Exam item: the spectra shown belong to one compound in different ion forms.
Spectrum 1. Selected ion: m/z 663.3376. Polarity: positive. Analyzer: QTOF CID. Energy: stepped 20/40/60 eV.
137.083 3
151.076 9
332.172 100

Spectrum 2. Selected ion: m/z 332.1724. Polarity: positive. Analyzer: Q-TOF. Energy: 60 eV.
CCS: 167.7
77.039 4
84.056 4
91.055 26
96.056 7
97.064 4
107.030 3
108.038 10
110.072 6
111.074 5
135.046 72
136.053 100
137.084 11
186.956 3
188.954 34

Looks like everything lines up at 331.1652 from 663.3376 as [2M+H]+, 331.1651 from 332.1724 as [M+H]+ neutral.
Question: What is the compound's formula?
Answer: C16H21N5O3
Question: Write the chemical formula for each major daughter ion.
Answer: from the [M+H]+ precursor, 137.084 C6H9N4+, 135.046 C8H7O2+, 110.072 C5H8N3+, 96.056 C4H6N3+, 91.055 C7H7+
Question: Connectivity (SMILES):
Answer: COc1cccc(CNC(=O)C2Cn3c(C)nnc3CN2)c1OC
